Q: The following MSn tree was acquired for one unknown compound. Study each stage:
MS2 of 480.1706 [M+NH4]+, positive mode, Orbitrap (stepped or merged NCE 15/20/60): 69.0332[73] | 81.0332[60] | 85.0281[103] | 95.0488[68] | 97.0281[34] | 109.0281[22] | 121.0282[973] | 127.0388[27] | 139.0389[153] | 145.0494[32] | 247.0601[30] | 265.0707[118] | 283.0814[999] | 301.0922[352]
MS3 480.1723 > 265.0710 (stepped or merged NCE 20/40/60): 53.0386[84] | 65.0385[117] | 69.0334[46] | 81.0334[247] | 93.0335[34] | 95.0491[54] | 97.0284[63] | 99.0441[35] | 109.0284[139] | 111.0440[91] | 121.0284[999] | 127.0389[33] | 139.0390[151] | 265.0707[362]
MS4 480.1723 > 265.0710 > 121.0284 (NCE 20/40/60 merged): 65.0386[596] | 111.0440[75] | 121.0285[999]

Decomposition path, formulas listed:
C19H30NO13+ -(C6H17NO7)-> C13H13O6+ -(C6H8O4)-> C7H5O2+
- Which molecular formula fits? C19H26O13
- Class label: Carbohydrates and carbohydrate conjugates
- Which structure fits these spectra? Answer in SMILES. O=C(OCC1OC(OC2(CO)OC(CO)C(O)C2O)C(O)C(O)C1O)c1ccc(O)cc1
- Which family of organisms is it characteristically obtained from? Bignoniaceae
